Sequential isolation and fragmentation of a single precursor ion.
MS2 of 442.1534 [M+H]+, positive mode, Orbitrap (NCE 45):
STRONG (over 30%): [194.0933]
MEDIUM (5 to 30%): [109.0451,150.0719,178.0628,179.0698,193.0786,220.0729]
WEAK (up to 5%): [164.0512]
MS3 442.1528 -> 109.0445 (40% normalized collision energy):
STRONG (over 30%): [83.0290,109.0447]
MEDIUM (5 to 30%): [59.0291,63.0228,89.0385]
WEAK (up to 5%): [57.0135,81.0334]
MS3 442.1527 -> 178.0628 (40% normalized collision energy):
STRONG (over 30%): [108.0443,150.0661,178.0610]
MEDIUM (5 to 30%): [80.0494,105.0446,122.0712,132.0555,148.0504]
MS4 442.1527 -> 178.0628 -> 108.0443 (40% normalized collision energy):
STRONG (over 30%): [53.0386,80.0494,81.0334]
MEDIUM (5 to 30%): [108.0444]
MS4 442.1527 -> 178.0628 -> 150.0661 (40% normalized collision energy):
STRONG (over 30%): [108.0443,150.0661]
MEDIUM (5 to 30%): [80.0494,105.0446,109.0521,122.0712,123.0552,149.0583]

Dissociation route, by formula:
C21H21FN5O5+ -(C14H15N5O5)-> C7H6F+
1. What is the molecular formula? C21H20FN5O5
2. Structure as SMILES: COc1cc2nc(NC(=O)CN3C(=O)NC(C)(c4ccc(F)cc4)C3=O)[nH]c2cc1OC
